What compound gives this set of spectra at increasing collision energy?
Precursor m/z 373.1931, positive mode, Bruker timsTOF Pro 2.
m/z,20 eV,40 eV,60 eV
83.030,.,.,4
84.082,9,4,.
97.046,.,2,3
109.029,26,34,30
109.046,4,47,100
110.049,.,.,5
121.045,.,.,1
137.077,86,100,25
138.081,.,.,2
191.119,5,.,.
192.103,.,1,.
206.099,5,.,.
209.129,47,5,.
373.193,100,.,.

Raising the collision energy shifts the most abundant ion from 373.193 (C21H26FN2O3+) to 109.046 (C7H6F+).
1. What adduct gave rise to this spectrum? [M+H]+
2. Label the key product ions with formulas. 137.077 C9H10F+, 109.046 C7H6F+
3. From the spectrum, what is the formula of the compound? C21H25FN2O3
4. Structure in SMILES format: Cc1occc1C(=O)NC1CCN(C(=O)C(C)(C)c2cccc(F)c2)CC1
